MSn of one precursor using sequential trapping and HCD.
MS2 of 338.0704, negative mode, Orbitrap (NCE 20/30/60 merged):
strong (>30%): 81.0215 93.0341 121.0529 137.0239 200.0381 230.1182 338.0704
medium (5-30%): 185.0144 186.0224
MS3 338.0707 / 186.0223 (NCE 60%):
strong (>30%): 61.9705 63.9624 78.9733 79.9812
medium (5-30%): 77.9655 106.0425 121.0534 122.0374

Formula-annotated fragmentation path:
C15H16NO6S-, minus C8H8O3 gives C7H8NO3S-
Adduct: [M-H]-
Formula: C15H17NO6S
Smiles: COc1ccc(S(=O)(=O)NCc2cc(C(=O)O)c(C)o2)cc1C
